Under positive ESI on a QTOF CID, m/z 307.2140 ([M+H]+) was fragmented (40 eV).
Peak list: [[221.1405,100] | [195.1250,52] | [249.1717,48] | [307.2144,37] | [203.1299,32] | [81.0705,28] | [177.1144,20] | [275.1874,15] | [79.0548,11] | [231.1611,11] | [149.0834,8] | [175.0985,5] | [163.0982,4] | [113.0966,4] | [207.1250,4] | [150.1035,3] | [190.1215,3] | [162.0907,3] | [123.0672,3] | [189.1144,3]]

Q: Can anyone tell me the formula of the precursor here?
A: C16H27N4O2+
Q: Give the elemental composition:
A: C16H26N4O2
Q: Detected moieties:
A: alcohol; methoxy; aniline nitrogen; pyrrolidine; pyrimidine
Q: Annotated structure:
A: COC1CC(Nc2cc(N3CCCC3CO)ncn2)C1(C)C
